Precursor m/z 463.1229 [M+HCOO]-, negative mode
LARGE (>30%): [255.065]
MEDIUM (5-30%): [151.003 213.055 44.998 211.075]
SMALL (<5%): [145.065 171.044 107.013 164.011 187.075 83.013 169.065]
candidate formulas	C19H25Cl2F5 (-1.6 ppm), C19H21F3O7 (+1.8 ppm), C21H22O9 (-4.0 ppm), C13H24ClFN4O8 (-4.7 ppm); 109 CHNOPSFCl formulas within 5 ppm
formula	C21H22O9
fragments	255.065 C15H11O4-; 213.055 C13H9O3-; 211.075 C14H11O2-; 151.003 C7H3O4-; 44.998 CHO2-
class	Phenylpropanoids and polyketides > Flavonoids
np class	Shikimates and Phenylpropanoids / Flavonoids
smiles	O=C1CC(c2ccccc2)Oc2cc(OC3OC(CO)C(O)C(O)C3O)cc(O)c21
name	Pinocembrin-7-O-D-glucoside
reported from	Viscum articulatum, Viscum coloratum
instrument	Orbitrap ID-X
collision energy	NCE 60%
